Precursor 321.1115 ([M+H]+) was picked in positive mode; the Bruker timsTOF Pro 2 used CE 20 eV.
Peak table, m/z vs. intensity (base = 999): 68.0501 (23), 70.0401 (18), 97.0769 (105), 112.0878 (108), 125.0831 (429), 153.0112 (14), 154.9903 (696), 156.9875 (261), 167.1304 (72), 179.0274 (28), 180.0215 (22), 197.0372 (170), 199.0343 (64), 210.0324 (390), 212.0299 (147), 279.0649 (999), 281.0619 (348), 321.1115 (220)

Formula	C15H17ClN4O2
Name	1-{1-[5-chloro-2-(propan-2-yloxy)benzoyl]azetidin-3-yl}-1H-1,2,3-triazole
Smiles	O(c1ccc(Cl)cc1C(=O)N1CC(n2ccnn2)C1)C(C)C
